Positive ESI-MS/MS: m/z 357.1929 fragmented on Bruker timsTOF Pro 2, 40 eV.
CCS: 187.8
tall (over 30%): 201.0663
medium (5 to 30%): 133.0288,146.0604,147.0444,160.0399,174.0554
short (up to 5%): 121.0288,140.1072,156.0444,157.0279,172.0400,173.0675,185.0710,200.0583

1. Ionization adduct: [M+H]+
2. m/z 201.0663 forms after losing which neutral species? C8H16N2O
3. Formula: C19H24N4O3
4. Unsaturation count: 10
5. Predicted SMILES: Cn1cc(Oc2ccccc2C(=O)NCC2CN(C3CC3)CCO2)cn1
